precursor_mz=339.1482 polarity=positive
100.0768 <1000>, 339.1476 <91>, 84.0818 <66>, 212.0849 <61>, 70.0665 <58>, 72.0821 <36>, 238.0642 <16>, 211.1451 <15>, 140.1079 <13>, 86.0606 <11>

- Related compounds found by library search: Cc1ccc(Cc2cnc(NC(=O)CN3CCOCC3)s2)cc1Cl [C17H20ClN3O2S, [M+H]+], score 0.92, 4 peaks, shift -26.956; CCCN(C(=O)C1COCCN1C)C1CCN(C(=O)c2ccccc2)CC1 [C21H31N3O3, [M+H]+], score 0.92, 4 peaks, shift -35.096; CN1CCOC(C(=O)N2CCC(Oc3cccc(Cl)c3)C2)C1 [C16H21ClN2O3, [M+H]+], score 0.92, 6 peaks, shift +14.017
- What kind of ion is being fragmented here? [M+H]+
- What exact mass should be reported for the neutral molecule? 338.1397
- Which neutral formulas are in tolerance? C13H16F2N8O (-1.7 ppm), C17H23ClN2O3 (+3.6 ppm), C13H21F3N4OS (+6.2 ppm), C14H27ClN2O3S (-6.4 ppm), C11H22N4O8 (-8.4 ppm); 54 CHNOPSFCl formulas within 10 ppm
- Give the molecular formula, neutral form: C17H23ClN2O3
- Give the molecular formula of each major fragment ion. 212.0849 C11H15ClNO+; 100.0768 C5H10NO+; 84.0818 C5H10N+
- Which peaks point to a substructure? 100.0768 = methylene-morpholinium; 84.0818 = tetrahydropyridinium (piperidine type)
- Deduced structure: CN1CCOC(C(=O)N2CCC(Oc3ccccc3Cl)CC2)C1
- MS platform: Bruker timsTOF Pro 2
- Which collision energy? 40 eV
- Collision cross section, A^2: 179.7
